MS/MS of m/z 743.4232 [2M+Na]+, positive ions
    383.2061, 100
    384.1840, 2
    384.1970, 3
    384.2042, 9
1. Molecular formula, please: C19H28N4O3
2. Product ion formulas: 383.2061 C19H28N4NaO3+
3. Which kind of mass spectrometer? Bruker timsTOF Pro 2
4. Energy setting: 20 eV
5. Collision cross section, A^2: 260.3
